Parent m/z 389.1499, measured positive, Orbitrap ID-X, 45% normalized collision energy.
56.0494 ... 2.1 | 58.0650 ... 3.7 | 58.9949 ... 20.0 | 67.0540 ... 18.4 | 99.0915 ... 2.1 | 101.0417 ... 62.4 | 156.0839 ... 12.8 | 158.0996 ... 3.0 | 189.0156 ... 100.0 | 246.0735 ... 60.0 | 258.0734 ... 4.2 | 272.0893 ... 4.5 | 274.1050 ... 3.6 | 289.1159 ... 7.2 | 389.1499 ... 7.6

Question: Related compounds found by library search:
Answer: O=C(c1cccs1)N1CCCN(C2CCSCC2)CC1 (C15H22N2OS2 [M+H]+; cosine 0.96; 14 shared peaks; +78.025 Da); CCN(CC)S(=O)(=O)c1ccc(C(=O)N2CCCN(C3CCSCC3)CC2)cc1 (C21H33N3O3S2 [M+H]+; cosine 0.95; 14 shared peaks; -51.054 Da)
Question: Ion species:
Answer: [M+H]+
Question: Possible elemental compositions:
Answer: C15H30ClFN2O2S2 (+1.3 ppm), C18H23F3N2O2S (-1.6 ppm), C10H23Cl2FN10O (+2.3 ppm), C11H20F4N8OS (+2.4 ppm); 64 CHNOPSFCl formulas within 5 ppm
Question: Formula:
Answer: C18H23F3N2O2S
Question: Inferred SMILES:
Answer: O=C(c1ccc(OC(F)(F)F)cc1)N1CCCN(C2CCSCC2)CC1
